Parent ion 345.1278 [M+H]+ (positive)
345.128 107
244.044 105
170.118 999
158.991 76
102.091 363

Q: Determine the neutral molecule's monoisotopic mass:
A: 344.1206
Q: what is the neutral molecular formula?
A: C15H21FN2O4S
Q: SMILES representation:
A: CC1CN(C(=O)CCCNS(=O)(=O)c2ccc(F)cc2)CCO1
Q: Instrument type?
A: Orbitrap ID-X
Q: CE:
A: 20% (normalized)
